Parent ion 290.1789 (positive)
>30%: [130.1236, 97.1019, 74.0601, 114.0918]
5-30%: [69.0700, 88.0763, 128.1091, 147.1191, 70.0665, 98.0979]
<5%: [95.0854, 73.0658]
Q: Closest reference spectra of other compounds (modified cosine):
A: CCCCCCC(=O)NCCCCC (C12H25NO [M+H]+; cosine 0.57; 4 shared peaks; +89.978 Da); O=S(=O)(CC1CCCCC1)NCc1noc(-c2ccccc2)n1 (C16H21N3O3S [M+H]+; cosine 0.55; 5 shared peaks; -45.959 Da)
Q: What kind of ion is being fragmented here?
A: [M+H]+
Q: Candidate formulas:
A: C14H27NO3S (+1.6 ppm), C14H25ClFN3 (-1.7 ppm), C9H22F3N5O2 (-3.2 ppm), C15H20FN5 (+4.7 ppm); 7 CHNOPSFCl formulas within 10 ppm
Q: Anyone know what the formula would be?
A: C14H27NO3S
Q: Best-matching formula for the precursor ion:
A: C14H28NO3S+
Q: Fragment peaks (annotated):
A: 130.1236 C7H16NO+, 128.1091 C7H14NO+, 114.0918 C6H12NO+, 97.1019 C7H13+, 88.0763 C4H10NO+, 74.0601 C3H8NO+, 70.0665 C4H8N+, 69.0700 C5H9+
Q: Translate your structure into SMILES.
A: CC(C)C1CN(S(=O)(=O)CC2CCCCC2)CCO1
Q: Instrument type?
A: Bruker timsTOF Pro 2
Q: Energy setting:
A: 40 eV
Q: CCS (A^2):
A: 170.2
